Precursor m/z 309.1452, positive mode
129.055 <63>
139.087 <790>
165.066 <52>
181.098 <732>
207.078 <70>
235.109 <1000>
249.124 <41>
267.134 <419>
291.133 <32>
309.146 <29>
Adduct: [M+H]+
Candidate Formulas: C14H26FO2PS (+1.3 ppm), C15H20N2O5 (+2.3 ppm), C14H25ClO5 (-3.7 ppm); 31 CHNOPSFCl formulas within 10 ppm
Formula: C15H20N2O5
Fragments: 267.134 C13H19N2O4+; 249.124 C13H17N2O3+; 235.109 C12H15N2O3+; 207.078 C10H11N2O3+; 181.098 C9H13N2O2+; 165.066 C8H9N2O2+; 139.087 C7H11N2O+; 129.055 C6H9O3+
Groups: ester, amide, methoxy, benzene ring
Smiles: CCC(C(=O)Nc1ccc(OC)c(NC(C)=O)c1)C(=O)OC
Instrument: Bruker timsTOF Pro 2
Collision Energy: 20 eV
Ccs: 173.4
